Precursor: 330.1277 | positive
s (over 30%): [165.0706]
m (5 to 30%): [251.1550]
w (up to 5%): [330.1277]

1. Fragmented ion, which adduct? [M+H]+
2. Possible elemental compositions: C17H19N3O2S (+1.9 ppm), C14H23ClF3NS (+3.8 ppm), C13H19N3O7 (-5.7 ppm), C11H19ClF3N5O (-7.9 ppm), C8H18F2N7O3P (+8.3 ppm); 54 CHNOPSFCl formulas within 10 ppm
3. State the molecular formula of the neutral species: C17H19N3O2S
4. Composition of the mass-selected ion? C17H20N3O2S+
5. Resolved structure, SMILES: c12ccccc1-c1ccccc1C2N1CCN(S(N)(=O)=O)CC1
6. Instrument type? Bruker timsTOF Pro 2
7. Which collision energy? 20 eV
8. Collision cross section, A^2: 172.0
